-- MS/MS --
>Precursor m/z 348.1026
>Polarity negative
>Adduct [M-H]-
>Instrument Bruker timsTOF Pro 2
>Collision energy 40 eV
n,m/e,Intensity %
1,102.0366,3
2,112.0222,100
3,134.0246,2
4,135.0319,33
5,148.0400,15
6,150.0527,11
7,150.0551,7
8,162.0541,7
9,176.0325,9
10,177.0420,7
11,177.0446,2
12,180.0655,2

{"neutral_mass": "349.1096", "precursor_ion": "C16H18N3O4S-", "fragments": "177.0420 C9H7NO3-, 176.0325 C9H6NO3-, 148.0400 C8H6NO2-, 135.0319 C7H5NO2-, 112.0222 C5H6NS-", "formula": "C16H19N3O4S", "rdbe": "9", "groups": "amide; methoxy; benzene ring; thiazole", "smiles": "CCc1ncc(C(=O)NCc2ccc(OCC(N)=O)c(OC)c2)s1"}
